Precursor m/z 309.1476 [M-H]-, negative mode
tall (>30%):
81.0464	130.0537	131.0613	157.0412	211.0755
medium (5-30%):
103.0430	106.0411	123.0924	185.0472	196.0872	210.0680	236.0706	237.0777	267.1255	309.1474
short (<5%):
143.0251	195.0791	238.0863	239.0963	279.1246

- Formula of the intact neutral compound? C16H18N6O
- What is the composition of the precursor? C16H17N6O-
- What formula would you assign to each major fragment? 131.0613 C8H7N2-; 123.0924 C7H11N2-; 106.0411 C5H4N3-; 103.0430 C7H5N-; 81.0464 C4H5N2-
- m/z 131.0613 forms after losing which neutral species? C8H10N4O
- What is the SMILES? c1ccc(NC(=O)c2cn(C(C)C)nc2C)cc1-c1cn[nH]n1
- Instrument: Bruker timsTOF Pro 2
- CE: 40 eV
- Collision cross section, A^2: 177.0
